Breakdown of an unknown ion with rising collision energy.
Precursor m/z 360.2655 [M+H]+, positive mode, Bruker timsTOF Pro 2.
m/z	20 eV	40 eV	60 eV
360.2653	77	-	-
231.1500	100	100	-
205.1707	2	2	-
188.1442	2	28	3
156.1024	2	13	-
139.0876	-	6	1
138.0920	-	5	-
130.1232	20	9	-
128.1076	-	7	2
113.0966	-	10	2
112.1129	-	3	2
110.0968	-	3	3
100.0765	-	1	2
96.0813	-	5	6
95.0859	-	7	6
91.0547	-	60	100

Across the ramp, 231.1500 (C14H19N2O+) is the base peak at the low end and 91.0547 (C7H7+) at the high end.
1. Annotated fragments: 231.1500 C14H19N2O+; 188.1442 C13H18N+; 156.1024 C8H14NO2+; 130.1232 C7H16NO+; 91.0547 C7H7+
2. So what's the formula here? C21H33N3O2
3. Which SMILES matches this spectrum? N(CC1CCN(Cc2ccccc2)CC1)C(=O)N1CCCC1(CC)CO
